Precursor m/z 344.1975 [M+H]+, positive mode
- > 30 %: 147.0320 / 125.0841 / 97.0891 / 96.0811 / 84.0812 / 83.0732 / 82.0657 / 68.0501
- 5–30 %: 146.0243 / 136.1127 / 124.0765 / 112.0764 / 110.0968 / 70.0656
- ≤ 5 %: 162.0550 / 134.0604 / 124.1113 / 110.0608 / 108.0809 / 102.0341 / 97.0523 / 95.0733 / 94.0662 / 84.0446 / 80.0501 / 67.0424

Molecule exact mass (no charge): 343.1896. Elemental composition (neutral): C19H25N3O3. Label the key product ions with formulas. 125.0841 C7H11NO+, 84.0812 C5H10N+, 82.0657 C5H8N+. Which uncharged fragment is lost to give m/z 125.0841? C12H15N2O2. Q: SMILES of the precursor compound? COc1cc(C#N)ccc1OCC(=O)N1CCCC1CN1CCCC1. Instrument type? Bruker timsTOF Pro 2. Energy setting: 60 eV. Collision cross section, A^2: 184.1.
